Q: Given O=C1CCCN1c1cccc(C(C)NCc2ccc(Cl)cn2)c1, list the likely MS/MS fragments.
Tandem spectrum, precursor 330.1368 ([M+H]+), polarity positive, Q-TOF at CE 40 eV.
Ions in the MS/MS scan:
**dominant** 170.097, 188.107
**intermediate** 120.081, 126.011, 132.081, 143.037, 144.081
**minor** 118.065, 130.066, 145.088, 160.076, 160.112
